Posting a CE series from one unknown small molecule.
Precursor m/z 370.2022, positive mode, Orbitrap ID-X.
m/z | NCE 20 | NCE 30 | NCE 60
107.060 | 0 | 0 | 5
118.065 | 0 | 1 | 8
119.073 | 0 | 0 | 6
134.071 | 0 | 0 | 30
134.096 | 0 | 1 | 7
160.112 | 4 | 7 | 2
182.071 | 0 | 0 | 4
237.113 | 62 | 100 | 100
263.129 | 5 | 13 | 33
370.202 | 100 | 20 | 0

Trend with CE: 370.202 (C23H24N5+) dominant early, 237.113 (C14H13N4+) dominant late.
Ionization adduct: [M+H]+
For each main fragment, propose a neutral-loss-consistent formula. 263.129 C16H15N4+; 237.113 C14H13N4+
State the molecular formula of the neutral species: C23H23N5
Structure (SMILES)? Cc1ccccc1N1CCN(c2nccn3nc(-c4ccccc4)cc23)CC1
Q: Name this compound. 1-(2-METHYLPHENYL)-4-{2-PHENYLPYRAZOLO[1,5-A]PYRAZIN-4-YL}PIPERAZINE
